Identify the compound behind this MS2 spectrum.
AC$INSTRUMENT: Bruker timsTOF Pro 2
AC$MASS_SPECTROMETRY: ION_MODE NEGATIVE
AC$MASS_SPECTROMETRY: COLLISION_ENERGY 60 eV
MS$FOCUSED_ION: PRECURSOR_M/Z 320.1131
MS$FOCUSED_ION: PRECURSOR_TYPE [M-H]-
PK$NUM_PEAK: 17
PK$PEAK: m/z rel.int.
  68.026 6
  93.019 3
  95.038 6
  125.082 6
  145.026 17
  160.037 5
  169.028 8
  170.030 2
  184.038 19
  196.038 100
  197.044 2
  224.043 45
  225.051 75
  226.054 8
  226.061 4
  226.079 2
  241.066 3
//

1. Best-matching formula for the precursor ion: C15H13F3N5-
2. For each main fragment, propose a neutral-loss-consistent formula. 226.061 C10H7F3N3-, 224.043 C10H5F3N3-, 184.038 C9H5F3N-, 169.028 C9H4F3-, 145.026 C7H4F3-, 68.026 C2H2N3-
3. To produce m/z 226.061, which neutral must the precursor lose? C5H6N2
4. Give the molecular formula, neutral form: C15H14F3N5
5. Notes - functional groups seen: secondary amine, benzene ring, trifluoromethyl
6. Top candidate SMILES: FC(F)(F)c1cccc(C(NCc2cc[nH]c2)c2nnc[nH]2)c1
7. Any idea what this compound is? [(1H-pyrrol-3-yl)methyl][(4H-1,2,4-triazol-3-yl)[3-(trifluoromethyl)phenyl]methyl]amine
